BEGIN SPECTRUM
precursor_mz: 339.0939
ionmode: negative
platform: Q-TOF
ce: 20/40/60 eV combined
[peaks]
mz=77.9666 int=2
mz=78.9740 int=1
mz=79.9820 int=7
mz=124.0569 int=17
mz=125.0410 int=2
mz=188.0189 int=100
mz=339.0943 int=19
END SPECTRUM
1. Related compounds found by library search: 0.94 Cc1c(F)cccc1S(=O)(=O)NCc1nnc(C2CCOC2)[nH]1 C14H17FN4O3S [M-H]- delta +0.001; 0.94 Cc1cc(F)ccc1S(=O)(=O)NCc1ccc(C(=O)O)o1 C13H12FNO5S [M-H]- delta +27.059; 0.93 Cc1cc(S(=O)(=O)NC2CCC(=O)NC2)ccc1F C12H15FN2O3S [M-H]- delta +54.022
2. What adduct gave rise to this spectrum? [M-H]-
3. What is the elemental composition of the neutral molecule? C14H17FN4O3S
4. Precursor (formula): C14H16FN4O3S-
5. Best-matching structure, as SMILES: Fc1ccc(C)c(S(=O)(=O)NCc2nnc(C3CCOC3)[nH]2)c1
